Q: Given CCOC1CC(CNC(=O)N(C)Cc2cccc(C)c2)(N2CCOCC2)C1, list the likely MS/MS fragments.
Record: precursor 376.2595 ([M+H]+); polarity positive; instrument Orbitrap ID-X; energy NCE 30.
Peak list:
82.065 ... 14 [C5H8N+];
88.075 ... 2 [C4H10NO+];
98.060 ... 5 [C5H8NO+];
105.069 ... 46 [C8H9+];
126.055 ... 7;
136.112 ... 6 [C9H14N+];
154.086 ... 7 [C8H12NO2+];
186.128 ... 5;
195.113 ... 5 [C10H15N2O2+];
241.155 ... 100 [C12H21N2O3+];
376.261 ... 4 [C21H34N3O3+]
